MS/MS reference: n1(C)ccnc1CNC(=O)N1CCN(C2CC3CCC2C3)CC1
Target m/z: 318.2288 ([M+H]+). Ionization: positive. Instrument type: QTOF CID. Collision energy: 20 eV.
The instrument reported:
strong (>30%): 138.0668 [C6H8N3O+] 181.1703 [C11H21N2+]
medium (5-30%): 95.0604 [C5H7N2+] 318.2294 [C17H28N5O+]
Ion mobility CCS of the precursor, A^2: 186.6
